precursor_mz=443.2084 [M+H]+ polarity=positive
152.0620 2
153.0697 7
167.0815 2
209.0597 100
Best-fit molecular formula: C26H26N4O3
Annotated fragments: 209.0597 C14H9O2+; 153.0697 C12H9+
Substructures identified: amide, ketone, benzene ring, piperazine, pyrazole
Which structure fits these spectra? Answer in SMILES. C(=O)(c1ccccc1C(=O)c1ccccc1)N1CCN(C(=O)c2cc3n(n2)CCCC3)CC1
MS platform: Orbitrap ID-X
CE: NCE 60%
